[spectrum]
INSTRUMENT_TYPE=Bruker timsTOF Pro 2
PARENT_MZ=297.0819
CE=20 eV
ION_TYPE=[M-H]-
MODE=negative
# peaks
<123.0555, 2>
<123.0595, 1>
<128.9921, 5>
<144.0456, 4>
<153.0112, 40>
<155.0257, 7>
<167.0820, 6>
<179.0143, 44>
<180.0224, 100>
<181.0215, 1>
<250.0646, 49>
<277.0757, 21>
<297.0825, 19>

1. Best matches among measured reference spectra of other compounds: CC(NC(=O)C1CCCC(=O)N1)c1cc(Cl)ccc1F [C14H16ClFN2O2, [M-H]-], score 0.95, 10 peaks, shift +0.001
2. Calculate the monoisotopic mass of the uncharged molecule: 298.0884
3. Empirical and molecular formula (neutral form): C14H16ClFN2O2
4. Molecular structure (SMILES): CC(NC(=O)C1CCCC(=O)N1)c1cccc(Cl)c1F
5. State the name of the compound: (2R)-N-[(1R)-1-(3-chloro-2-fluorophenyl)ethyl]-6-oxopiperidine-2-carboxamide
